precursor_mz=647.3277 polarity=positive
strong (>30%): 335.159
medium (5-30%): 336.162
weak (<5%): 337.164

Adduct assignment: [2M+Na]+
Give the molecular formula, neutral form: C15H24N2O5
Instrument: Bruker timsTOF Pro 2
Energy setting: 20 eV
Collision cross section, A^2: 245.3
